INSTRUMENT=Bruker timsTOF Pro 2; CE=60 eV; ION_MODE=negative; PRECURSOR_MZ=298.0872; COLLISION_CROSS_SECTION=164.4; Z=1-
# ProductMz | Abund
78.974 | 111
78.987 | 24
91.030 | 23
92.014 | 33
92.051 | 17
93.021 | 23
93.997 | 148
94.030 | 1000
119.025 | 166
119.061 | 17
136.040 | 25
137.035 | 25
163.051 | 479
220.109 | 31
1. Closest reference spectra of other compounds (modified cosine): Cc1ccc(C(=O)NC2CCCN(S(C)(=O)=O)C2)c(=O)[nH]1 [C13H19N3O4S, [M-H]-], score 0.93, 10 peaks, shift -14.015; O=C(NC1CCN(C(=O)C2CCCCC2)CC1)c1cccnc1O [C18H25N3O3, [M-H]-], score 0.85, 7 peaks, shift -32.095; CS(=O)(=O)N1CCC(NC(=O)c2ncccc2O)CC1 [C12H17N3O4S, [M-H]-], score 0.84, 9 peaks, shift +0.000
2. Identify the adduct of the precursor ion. [M-H]-
3. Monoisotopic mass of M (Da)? 299.0940
4. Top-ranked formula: C12H17N3O4S
5. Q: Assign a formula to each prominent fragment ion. 220.109 C11H14N3O2-, 163.051 C8H7N2O2-, 119.025 C6H3N2O-, 94.030 C5H4NO-, 93.997 CH4NO2S-, 92.014 C5H2NO-, 78.974 HNO2S-
6. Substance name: 2-hydroxy-N-(1-methanesulfonylpiperidin-3-yl)pyridine-3-carboxamide
7. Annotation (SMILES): CS(=O)(=O)N1CCCC(NC(=O)c2cccnc2O)C1
